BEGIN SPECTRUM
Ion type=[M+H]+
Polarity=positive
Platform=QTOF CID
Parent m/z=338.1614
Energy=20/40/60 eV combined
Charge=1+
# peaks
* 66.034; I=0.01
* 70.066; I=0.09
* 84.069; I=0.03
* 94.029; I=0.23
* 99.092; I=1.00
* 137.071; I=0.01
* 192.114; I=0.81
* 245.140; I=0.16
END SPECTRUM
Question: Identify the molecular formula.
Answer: C18H19N5O2
Question: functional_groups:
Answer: amide; tertiary amine; benzene ring; piperazine
Question: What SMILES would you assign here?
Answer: O=C(c1ccc[nH]1)N1CCN(Cc2nc(-c3ccccc3)no2)CC1
Question: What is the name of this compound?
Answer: 1-[(3-phenyl-1,2,4-oxadiazol-5-yl)methyl]-4-(1H-pyrrole-2-carbonyl)piperazine
